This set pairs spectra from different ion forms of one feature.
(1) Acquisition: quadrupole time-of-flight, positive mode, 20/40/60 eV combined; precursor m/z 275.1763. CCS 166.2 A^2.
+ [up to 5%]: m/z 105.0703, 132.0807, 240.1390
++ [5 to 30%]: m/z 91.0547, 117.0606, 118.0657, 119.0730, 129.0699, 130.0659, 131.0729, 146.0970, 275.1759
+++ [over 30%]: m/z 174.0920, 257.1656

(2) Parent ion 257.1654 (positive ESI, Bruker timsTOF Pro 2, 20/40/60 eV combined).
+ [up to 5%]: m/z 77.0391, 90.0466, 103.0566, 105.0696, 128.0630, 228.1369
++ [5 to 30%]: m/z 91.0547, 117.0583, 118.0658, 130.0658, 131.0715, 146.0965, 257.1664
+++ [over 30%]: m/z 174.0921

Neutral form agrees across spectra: 274.1690 from 275.1763 as [M+H]+; 274.1687 from 257.1654 as [M+H-H2O]+.
Elemental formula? C16H22N2O2
Key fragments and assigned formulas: from the [M+H]+ precursor, 257.1656 C16H21N2O+, 174.0920 C11H12NO+, 146.0970 C10H12N+, 118.0657 C8H8N+, 91.0547 C7H7+
SMILES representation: O=C1CCCN1c1cccc(CNCC2(O)CCC2)c1
Compound: 1-[3-({[(1-hydroxycyclobutyl)methyl]amino}methyl)phenyl]pyrrolidin-2-one
